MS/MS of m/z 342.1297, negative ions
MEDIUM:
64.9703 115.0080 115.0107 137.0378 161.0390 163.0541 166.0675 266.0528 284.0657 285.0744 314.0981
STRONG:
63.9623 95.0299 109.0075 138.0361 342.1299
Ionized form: [M-H]-
State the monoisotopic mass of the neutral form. 343.1366
MolecularFormula: C15H22FN3O3S
Fragment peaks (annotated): 266.0528 C12H11FN2O2S-, 166.0675 C9H9FNO-, 163.0541 C5H11N2O2S-, 161.0390 C5H9N2O2S-, 138.0361 C7H5FNO-, 109.0075 CH5N2O2S-, 95.0299 C6H4F-, 63.9623 O2S-
Substructure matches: amide; sulfonamide; benzene ring; piperidine; aryl fluoride
Write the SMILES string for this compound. N1(C(=O)c2ccccc2F)CCC(NS(=O)(=O)N(C)CC)CC1
Instrument: Bruker timsTOF Pro 2
CE: 40 eV
Collision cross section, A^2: 182.7
